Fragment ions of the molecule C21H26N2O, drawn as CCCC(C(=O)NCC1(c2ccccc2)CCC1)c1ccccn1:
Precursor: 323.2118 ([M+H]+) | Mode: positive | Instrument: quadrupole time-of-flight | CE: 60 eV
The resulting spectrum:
93.0577 (100) C6H7N+, 134.0968 (64) C9H12N+, 118.0655 (45) C8H8N+, 92.0499 (41) C6H6N+, 91.0546 (26) C7H7+, 119.0731 (24) C8H9N+, 106.0654 (8) C7H8N+, 65.0386 (3) C5H5+
CCS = 181.5
